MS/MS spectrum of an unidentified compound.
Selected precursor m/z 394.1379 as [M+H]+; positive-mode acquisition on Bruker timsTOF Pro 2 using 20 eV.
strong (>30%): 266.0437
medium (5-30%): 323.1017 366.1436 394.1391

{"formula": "C19H18F3N3O3", "smiles": "CC1C(=O)NCCCN1C(=O)c1ccc(Oc2ccc(C(F)(F)F)cn2)cc1"}
